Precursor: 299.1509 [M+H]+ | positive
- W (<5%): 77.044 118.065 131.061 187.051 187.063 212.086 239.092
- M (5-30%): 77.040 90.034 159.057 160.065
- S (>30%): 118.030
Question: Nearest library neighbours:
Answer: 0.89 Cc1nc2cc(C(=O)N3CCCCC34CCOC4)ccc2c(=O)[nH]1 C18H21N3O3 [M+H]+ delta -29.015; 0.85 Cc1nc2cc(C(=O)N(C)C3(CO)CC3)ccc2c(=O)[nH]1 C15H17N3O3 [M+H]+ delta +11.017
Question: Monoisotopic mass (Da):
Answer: 298.1430
Question: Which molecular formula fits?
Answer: C16H18N4O2
Question: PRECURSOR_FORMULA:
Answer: C16H19N4O2+
Question: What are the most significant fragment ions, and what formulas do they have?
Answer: 187.051 C10H7N2O2+, 160.065 C9H8N2O+, 159.057 C9H7N2O+, 131.061 C8H7N2+, 77.040 C6H5+
Question: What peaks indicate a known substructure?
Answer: 77.040 = phenyl
Question: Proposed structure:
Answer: Cc1nc2cc(C(=O)N3CC4CCC4(N)C3)ccc2c(=O)[nH]1
Question: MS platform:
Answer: Bruker timsTOF Pro 2
Question: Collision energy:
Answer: 60 eV
Question: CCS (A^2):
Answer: 197.1
